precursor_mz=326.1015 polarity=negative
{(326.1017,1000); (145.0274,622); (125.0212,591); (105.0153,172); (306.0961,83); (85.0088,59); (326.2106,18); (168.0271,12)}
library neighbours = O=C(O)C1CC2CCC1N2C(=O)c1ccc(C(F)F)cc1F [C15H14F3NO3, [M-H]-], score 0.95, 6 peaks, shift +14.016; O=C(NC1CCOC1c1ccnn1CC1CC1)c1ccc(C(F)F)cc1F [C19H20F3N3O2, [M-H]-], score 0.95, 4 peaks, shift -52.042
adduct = [M-H]-
formula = C16H16F3NO3
fragments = 306.0961 C16H14F2NO3-, 145.0274 C7H4F3-, 125.0212 C7H3F2-
neutral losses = FH (hydrogen fluoride) to 306.0961
smiles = C1CC2C(C(=O)O)CC1CN2C(=O)c1ccc(C(F)F)cc1F
name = 2-[4-(difluoromethyl)-2-fluorobenzoyl]-2-azabicyclo[2.2.2]octane-6-carboxylic acid
instrument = Bruker timsTOF Pro 2
collision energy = 20/40/60 eV combined
ccs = 172.9
